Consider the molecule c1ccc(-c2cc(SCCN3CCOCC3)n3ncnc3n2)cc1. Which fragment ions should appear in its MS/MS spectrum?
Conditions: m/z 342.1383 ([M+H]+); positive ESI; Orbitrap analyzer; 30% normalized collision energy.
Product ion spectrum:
114.0910;100.0(C6H12NO+)  255.0699;46.1(C13H11N4S+)  342.1383;7.0(C17H20N5OS+)
